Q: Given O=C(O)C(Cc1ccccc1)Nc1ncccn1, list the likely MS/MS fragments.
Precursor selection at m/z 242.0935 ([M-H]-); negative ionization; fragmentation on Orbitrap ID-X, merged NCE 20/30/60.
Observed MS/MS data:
# Small [0-5%]
198.103
# Medium [5-30%]
94.040
# Large [30-100%]
242.092 [C13H12N3O2-]; 147.044; 91.054
